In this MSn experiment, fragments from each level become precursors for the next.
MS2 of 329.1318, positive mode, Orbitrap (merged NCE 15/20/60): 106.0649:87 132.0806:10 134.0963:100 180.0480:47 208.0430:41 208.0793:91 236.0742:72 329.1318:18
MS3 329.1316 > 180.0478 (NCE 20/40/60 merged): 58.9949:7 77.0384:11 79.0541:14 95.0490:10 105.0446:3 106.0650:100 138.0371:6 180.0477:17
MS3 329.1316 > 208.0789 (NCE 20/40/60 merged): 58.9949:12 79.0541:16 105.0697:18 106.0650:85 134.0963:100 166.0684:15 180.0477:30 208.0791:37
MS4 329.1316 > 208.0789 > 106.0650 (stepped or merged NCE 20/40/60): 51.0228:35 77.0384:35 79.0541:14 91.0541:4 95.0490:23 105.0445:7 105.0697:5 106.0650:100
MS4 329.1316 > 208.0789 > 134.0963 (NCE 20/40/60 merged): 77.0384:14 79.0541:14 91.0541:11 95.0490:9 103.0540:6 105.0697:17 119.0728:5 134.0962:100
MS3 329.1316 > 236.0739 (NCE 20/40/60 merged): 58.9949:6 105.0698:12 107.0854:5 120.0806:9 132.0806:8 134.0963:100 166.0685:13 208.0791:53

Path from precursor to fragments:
C18H21N2O2S+ -(C9H11NO)-> C9H10NOS+
C18H21N2O2S+ -(C7H7NO)-> C11H14NOS+ -(C4H6OS)-> C7H8N+
C18H21N2O2S+ -(C7H7NO)-> C11H14NOS+ -(C2H2OS)-> C9H12N+
C18H21N2O2S+ -(C6H7N)-> C12H14NO2S+
- Give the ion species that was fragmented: [M+H]+
- So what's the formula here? C18H20N2O2S
- Suggested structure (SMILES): Cc1ccc(NC(=O)CSCC(=O)Nc2ccccc2)c(C)c1
